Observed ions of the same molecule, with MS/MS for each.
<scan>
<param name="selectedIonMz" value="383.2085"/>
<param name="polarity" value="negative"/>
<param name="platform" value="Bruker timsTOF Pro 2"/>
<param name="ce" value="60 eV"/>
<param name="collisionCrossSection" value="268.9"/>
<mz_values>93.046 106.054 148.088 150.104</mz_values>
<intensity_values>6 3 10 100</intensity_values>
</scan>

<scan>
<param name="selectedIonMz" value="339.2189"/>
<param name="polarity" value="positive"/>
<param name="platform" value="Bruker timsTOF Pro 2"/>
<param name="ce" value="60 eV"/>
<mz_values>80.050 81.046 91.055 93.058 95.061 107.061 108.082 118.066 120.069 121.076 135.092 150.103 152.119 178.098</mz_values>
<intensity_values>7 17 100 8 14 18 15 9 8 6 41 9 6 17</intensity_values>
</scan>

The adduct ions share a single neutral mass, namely 338.2103 from 383.2085 as [M+HCOO]-, 338.2116 from 339.2189 as [M+H]+.
Neutral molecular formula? C20H26N4O. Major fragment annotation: from the [M+HCOO]- precursor, 150.104 C8H12N3-; 148.088 C8H10N3-; 106.054 C6H6N2-; 93.046 C5H5N2-. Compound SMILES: O=C(NC(c1ccccc1)C1CCC1)N1CCC(c2c[nH]cn2)CC1.
